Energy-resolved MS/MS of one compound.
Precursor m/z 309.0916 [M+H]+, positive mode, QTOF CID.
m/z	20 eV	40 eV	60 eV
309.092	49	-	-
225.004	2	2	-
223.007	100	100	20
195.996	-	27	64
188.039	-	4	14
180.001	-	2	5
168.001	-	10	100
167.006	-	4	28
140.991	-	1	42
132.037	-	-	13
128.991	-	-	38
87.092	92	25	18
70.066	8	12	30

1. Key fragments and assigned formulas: 223.007 C10H5ClFN2O+, 128.991 C6H3ClF+, 87.092 C4H11N2+, 70.066 C4H8N+
2. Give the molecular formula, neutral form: C14H14ClFN4O
3. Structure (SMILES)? n1[nH]cc(C(=O)N2CCC(N)C2)c1-c1ccc(F)c(Cl)c1
